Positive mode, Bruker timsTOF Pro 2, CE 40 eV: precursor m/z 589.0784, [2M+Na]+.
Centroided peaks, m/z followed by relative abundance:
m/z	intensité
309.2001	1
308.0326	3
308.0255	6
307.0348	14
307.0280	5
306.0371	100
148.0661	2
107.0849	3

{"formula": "C11H13N3O2S2", "smiles": "COc1cccc(Nc2nnc(SCCO)s2)c1"}
